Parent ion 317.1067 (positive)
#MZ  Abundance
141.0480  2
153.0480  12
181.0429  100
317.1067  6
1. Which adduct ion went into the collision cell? [M+H]+
2. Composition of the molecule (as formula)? C15H16N4O2S
3. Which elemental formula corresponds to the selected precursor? C15H17N4O2S+
4. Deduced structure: Cc1cc(C)nc(SCC(=O)NN=Cc2cccc(O)c2)n1
5. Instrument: Orbitrap ID-X
6. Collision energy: 20% (normalized)
